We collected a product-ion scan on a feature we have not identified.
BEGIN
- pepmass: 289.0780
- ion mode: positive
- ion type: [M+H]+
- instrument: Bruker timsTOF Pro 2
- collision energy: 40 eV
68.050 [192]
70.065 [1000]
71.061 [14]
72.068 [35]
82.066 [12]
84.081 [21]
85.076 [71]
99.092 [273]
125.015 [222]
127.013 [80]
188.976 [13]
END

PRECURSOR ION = C12H18ClN2O2S+
FRAGMENTS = 125.015 C7H6Cl+; 99.092 C5H11N2+; 85.076 C4H9N2+; 70.065 C4H8N+; 68.050 C4H6N+
FORMULA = C12H17ClN2O2S
RDBE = 5
SMILES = c1(C)ccc(Cl)cc1S(=O)(=O)N(C)C1CCNC1
